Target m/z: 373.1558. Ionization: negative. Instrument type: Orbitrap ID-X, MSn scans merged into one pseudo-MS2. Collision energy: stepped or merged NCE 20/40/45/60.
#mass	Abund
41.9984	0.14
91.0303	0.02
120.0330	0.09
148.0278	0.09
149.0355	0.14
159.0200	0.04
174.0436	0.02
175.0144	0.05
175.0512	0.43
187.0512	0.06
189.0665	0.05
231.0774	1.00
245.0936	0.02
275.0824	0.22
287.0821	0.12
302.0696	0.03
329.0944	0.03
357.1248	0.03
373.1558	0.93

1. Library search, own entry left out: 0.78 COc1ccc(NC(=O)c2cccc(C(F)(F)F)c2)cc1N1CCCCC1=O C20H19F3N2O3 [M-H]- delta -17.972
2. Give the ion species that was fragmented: [M-H]-
3. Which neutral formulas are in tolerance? C23H22N2O3 (+0.1 ppm), C16H28ClN4O2P (-2.0 ppm), C17H23N6O2P (+2.8 ppm); 45 CHNOPSFCl formulas within 5 ppm
4. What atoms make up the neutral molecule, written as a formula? C23H22N2O3
5. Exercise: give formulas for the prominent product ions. 302.0696 C18H10N2O3-; 287.0821 C18H11N2O2-; 275.0824 C17H11N2O2-; 231.0774 C12H11N2O3-; 189.0665 C10H9N2O2-; 187.0512 C10H7N2O2-; 175.0512 C9H7N2O2-; 41.9984 CNO-
6. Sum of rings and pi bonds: 14
7. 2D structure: COc1cc(NC(=O)c2cccc3ccccc23)ccc1N1CCCCC1=O
